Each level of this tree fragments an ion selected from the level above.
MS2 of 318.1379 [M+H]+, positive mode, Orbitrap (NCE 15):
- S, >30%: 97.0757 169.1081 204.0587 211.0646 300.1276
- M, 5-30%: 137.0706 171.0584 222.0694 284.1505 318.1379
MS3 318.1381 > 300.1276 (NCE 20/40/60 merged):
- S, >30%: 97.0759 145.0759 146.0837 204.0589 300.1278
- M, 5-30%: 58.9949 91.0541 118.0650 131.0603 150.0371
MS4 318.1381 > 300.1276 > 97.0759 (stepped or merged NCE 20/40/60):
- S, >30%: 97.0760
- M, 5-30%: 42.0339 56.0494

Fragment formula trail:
C15H20N5OS+ -(H2O)-> C15H18N5S+ -(C10H9N3S)-> C5H9N2+
1. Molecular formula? C15H19N5OS
2. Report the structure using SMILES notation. Cc1cccc(NC(=S)NNC(=O)Cn2nc(C)cc2C)c1
